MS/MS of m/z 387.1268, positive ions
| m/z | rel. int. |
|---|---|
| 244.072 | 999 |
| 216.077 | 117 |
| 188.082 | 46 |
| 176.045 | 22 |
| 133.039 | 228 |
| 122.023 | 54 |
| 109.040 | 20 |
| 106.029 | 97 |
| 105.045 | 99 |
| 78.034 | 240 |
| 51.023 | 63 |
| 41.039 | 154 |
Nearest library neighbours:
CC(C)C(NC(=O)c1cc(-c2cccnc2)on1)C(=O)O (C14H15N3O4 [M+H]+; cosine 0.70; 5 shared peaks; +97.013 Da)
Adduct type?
[M+H]+
Which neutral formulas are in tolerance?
C12H16F2N10OS (-0.5 ppm), C19H16F2N4O3 (+1.2 ppm), C13H18N6O8 (+2.4 ppm), C14H17ClF2N8O (+3.5 ppm), C13H17F2N8O2P (+3.9 ppm); 73 CHNOPSFCl formulas within 5 ppm
Provide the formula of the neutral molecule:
C19H16F2N4O3
Looking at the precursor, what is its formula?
C19H17F2N4O3+
Determine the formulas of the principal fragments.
244.072 C12H10N3O3+; 216.077 C11H10N3O2+; 188.082 C10H10N3O+; 133.039 C7H5N2O+; 106.029 C6H4NO+; 105.045 C6H5N2+; 78.034 C5H4N+; 41.039 C3H5+
Rings/DBs:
13
2D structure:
O=C(Cn1cc(-c2nc(C3CC3)no2)ccc1=O)NCc1ccc(F)cc1F
Instrument:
Orbitrap ID-X, MSn scans merged into one pseudo-MS2
CE:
NCE 15/20/40/60 merged
